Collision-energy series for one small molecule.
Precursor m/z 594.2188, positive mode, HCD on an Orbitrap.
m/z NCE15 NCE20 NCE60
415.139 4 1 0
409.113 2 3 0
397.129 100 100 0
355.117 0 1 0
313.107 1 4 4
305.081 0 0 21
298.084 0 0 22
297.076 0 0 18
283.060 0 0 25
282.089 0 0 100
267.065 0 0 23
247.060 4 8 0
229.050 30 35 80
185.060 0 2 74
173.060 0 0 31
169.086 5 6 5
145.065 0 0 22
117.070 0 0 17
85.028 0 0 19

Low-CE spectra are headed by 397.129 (C22H21O7+); high-CE spectra are headed by 282.089 (C17H14O4+).
- Adduct: [M+NH4]+
- Which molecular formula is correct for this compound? C28H32O13
- Likely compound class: Lignan lactones / Podophyllotoxins
- Name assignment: Podophyllotoxin 4-O-glucoside
- What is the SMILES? COc1cc(C2c3cc4c(cc3C(OC3OC(CO)C(O)C(O)C3O)C3COC(=O)C23)OCO4)cc(OC)c1OC
- Producer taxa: Sinopodophyllum hexandrum, Linum flavum, among others
